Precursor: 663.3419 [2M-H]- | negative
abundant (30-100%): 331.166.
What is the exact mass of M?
332.1736
What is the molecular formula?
C18H24N2O4
Which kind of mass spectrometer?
Bruker timsTOF Pro 2
Energy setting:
20 eV
Collision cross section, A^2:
255.3
